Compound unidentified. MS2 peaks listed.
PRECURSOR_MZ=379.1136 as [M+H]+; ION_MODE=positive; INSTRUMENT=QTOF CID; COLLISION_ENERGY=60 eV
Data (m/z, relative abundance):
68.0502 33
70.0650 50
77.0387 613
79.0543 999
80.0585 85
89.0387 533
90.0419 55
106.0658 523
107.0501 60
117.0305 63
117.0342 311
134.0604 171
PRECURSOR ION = C18H20FN2O4S+
FORMULA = C18H19FN2O4S
GROUPS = amide; sulfonamide; benzene ring; pyrrolidine; aryl fluoride
SMILES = Cc1cc(C(N)=O)cc(S(=O)(=O)N2CCC(Oc3ccccc3F)C2)c1
NAME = 3-{[3-(2-fluorophenoxy)pyrrolidin-1-yl]sulfonyl}-5-methylbenzamide
